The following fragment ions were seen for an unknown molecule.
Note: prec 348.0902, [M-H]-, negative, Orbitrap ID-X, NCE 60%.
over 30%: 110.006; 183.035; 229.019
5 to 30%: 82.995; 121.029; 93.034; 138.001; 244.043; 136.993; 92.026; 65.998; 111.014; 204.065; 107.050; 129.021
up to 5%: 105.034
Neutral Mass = 349.0984
Formula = C17H19NO5S
Rdbe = 9
Groups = ester; amide; methoxy; benzene ring; thiophene
Smiles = CCOC(=O)c1sc(NC(=O)c2c(OC)cccc2OC)cc1C
